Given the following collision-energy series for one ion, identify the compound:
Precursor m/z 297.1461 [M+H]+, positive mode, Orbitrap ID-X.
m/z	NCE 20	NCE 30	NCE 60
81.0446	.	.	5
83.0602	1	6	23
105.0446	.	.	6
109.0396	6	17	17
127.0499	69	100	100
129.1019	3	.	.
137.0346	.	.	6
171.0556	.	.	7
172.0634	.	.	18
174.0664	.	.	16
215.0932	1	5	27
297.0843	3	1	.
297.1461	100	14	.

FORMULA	C15H16N6O
SMILES	Cc1cc(C)n(-c2ccc(NC(=O)c3cn(C)cn3)cn2)n1
